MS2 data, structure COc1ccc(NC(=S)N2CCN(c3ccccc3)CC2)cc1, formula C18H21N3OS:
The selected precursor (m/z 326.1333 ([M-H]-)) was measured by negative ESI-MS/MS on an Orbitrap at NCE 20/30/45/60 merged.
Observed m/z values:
strong (>30%): 150.0011 326.1333
medium (5-30%): 118.0293 161.1079 311.1093
weak (<5%): 57.9751 191.0279
